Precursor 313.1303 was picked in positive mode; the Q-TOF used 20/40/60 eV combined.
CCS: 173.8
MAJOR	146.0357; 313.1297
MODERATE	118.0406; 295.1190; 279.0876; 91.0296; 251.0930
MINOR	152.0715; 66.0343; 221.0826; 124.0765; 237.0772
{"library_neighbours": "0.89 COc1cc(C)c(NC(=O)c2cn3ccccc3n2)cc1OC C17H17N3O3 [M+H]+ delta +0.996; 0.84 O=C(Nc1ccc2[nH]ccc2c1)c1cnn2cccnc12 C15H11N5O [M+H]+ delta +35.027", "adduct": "[M+H]+", "formula": "C16H16N4O3", "name": "N-(4,5-dimethoxy-2-methylphenyl)imidazo[1,2-a]pyrimidine-2-carboxamide", "smiles": "c1(NC(=O)c2cn3cccnc3n2)cc(OC)c(OC)cc1C"}
